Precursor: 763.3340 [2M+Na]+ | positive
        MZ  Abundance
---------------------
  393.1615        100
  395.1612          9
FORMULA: C21H26N2O2S
INSTRUMENT: Bruker timsTOF Pro 2
COLLISION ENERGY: 20/40/60 eV combined
CCS: 283.3
